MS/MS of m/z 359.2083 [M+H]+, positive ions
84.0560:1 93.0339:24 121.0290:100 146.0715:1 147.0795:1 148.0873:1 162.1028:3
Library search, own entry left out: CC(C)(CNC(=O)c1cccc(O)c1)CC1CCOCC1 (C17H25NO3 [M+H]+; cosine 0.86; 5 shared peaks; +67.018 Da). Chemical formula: C19H26N4O3. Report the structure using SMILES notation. CC(C)Oc1ccc(C(=O)NCC2CC(c3nncn3C)CC2O)cc1. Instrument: Bruker timsTOF Pro 2. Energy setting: 60 eV. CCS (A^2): 195.1.
